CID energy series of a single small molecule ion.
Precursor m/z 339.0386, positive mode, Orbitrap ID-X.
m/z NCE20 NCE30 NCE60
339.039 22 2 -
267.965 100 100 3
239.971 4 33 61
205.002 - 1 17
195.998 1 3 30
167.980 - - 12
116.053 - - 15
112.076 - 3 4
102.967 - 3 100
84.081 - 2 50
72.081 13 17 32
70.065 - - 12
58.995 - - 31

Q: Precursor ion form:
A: [M+H]+
Q: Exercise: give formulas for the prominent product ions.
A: 267.965 C11H7ClNOS2+; 239.971 C10H7ClNS2+; 205.002 C10H7NS2+; 195.998 C9H7ClNS+; 116.053 C5H10NS+; 84.081 C5H10N+; 72.081 C4H10N+; 70.065 C4H8N+
Q: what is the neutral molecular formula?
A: C15H15ClN2OS2
Q: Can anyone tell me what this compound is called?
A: 2-[4-(4-Chloro-phenyl)-thiazol-2-ylsulfanyl]-1-(pyrrolidin-1-yl)-ethanone
Q: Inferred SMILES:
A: O=C(CSc1nc(-c2ccc(Cl)cc2)cs1)N1CCCC1
